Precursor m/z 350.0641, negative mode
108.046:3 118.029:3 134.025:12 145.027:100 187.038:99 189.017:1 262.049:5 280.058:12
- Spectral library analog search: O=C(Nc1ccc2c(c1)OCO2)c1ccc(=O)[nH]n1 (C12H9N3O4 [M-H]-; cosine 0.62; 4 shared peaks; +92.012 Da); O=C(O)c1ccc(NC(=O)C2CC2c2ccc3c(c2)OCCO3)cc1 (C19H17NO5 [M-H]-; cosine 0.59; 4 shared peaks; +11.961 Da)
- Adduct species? [M-H]-
- Which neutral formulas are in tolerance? C17H12F3NO4 (-1.3 ppm), C12H15F6NO2S (-4.0 ppm), C10H17F3NO7P (+5.4 ppm), C10H15F2N7OS2 (-9.6 ppm); 106 CHNOPSFCl formulas within 10 ppm
- State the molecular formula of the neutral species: C17H12F3NO4
- Assign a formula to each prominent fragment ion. 187.038 C9H6F3O-; 145.027 C7H4F3-; 134.025 C7H4NO2-
- Structure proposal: O=C(O)C1CN(C(=O)c2cccc(C(F)(F)F)c2)c2ccccc2O1
- Which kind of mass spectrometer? Bruker timsTOF Pro 2
- Which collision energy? 40 eV
- Collision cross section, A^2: 174.4
